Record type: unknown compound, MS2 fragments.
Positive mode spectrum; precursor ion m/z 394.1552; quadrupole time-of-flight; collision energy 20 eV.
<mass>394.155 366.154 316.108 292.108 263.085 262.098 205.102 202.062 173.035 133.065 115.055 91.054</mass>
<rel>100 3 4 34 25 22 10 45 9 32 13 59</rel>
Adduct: [M+H]+
Formula: C25H19N3O2
Smiles: O=C(NCC#Cc1ccccc1)c1nn(Cc2ccccc2)c(=O)c2ccccc12
